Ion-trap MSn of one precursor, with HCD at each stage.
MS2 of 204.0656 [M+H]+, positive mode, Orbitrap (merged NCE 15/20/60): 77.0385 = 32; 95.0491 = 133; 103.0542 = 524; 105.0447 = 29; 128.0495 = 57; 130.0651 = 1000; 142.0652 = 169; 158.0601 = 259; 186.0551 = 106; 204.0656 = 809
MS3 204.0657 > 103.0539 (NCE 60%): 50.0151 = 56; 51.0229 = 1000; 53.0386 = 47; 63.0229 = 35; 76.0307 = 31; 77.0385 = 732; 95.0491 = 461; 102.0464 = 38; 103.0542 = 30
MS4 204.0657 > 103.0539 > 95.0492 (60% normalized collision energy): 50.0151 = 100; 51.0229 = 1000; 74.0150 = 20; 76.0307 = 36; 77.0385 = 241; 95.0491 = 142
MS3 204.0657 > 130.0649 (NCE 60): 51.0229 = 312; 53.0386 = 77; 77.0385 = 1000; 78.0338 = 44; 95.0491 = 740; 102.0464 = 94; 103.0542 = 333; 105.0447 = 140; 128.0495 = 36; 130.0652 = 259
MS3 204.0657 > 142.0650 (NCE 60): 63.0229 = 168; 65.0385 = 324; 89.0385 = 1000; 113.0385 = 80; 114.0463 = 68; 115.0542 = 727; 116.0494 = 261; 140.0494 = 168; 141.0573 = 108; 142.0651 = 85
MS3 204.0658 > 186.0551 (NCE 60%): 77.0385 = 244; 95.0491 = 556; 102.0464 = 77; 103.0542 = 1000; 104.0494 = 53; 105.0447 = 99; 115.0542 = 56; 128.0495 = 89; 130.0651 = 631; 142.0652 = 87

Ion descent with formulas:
C11H10NO3+ -(C2H2O3)-> C9H8N+
C11H10NO3+ -(CH2O3)-> C10H8N+
C11H10NO3+ -(H2O)-> C11H8NO2+
- MolecularFormula: C11H9NO3
- Identify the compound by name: 4-hydroxy-8-methylquinoline-3-carboxylic acid
- Output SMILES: O=C(O)c1c[nH]c2c(C)cccc2c1=O
